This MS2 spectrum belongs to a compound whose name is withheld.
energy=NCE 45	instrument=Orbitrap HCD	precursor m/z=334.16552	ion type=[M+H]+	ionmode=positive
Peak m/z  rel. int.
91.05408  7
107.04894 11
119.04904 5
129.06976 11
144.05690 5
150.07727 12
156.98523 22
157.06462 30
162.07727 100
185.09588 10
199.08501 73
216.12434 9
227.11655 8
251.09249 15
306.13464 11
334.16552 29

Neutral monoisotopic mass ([M+H]+): 334.16552 - 1.0073 = 333.1582 Da
5 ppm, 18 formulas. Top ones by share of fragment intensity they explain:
C14H19F4N5 +1.8 ppm, 64%
C19H19N5O -2.2 ppm, 93%
C11H21ClFN9 -3.0 ppm, 51%
The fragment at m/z 157.06462 argues against C14H19F4N5, since only C19H19N5O gives a fit, namely C11H9O+.
Result: C19H19N5O explains the most MS/MS signal at -2.2 ppm, RDBE 13.
Proposed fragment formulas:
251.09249 C14H11N4O+, loss of C5H9N
199.08501 C10H9N5+, loss of C9H11O
162.07727 C7H8N5+, loss of C12H12O
157.06462 C11H9O+, loss of C8H11N5
150.07727 C6H8N5+, loss of C13H12O
129.06976 C10H9+, loss of C9H11N5O
107.04894 C7H7O+, loss of C12H13N5
Here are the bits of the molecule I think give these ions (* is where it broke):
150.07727 *N(*)c1ncnc2c1cnn2C
Output: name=1'-{1-methyl-1H-pyrazolo[3,4-d]pyrimidin-4-yl}spiro[chromene-2,3'-piperidine]; formula=C19H19N5O; smiles=Cn1ncc2c(N3CCCC4(C=Cc5ccccc5O4)C3)ncnc21
